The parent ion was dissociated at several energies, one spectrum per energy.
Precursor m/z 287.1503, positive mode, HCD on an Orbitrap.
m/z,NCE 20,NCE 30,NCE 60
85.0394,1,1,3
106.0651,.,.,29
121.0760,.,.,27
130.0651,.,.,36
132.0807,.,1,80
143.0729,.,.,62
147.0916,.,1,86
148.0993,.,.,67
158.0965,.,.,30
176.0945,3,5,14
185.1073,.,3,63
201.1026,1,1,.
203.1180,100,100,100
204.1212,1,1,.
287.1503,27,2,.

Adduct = [M+H]+
Fragments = 203.1180 C12H15N2O+, 185.1073 C12H13N2+, 176.0945 C10H12N2O+, 158.0965 C11H12N+, 148.0993 C9H12N2+, 147.0916 C9H11N2+, 143.0729 C10H9N+, 132.0807 C9H10N+
Formula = C15H18N4O2
Smiles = Cc1noc(C(C)Nc2ccc3c(c2)CCCC(=O)N3)n1
